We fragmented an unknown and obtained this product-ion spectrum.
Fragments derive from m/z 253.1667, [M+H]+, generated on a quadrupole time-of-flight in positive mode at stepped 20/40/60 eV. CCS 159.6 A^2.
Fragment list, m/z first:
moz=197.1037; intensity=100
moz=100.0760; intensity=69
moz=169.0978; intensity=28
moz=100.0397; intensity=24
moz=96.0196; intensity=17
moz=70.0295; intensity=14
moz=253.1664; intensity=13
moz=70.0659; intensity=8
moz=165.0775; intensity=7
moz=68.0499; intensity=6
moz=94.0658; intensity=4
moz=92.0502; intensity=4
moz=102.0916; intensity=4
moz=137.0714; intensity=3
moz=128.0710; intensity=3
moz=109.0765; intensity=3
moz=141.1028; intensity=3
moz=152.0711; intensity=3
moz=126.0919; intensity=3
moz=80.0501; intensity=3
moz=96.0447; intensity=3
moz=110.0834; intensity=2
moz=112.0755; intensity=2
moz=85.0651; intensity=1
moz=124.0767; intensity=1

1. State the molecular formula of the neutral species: C12H20N4O2
2. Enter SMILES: COC1CCN(C(=O)c2cn(C(C)(C)C)nn2)C1
3. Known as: 1-tert-butyl-4-(3-methoxypyrrolidine-1-carbonyl)-1H-1,2,3-triazole
